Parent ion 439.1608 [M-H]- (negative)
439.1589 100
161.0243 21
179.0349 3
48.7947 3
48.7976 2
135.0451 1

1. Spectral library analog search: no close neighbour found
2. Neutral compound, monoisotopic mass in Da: 440.1682
3. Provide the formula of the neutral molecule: C21H28O10
4. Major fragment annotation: 161.0243 C9H5O3-
5. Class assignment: Hydroxycinnamic acids and derivatives
6. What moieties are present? ester; phenol; alcohol; glycoside; benzene ring
7. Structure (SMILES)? O=C(C=Cc1ccc(O)c(O)c1)OC1C(OC2CCCCC2O)OC(CO)C(O)C1O
8. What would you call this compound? Grandidentoside
9. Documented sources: Populus grandidentata
10. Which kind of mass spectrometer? Orbitrap ID-X
11. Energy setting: 20% (normalized)
